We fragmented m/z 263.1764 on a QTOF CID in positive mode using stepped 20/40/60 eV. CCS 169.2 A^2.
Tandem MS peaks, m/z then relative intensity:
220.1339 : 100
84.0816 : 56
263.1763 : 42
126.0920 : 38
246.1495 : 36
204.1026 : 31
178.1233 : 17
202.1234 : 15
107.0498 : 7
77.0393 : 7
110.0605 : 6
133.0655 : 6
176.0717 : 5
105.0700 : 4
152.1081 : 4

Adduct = [M+H]+
Neutral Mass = 262.1681
Diagnostic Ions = 84.0816 = tetrahydropyridinium (piperidine type); 77.0393 = phenyl
Formula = C15H22N2O2
Rdbe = 6
Smiles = CC(N)CC(=O)N1CCC(Oc2ccccc2)CC1
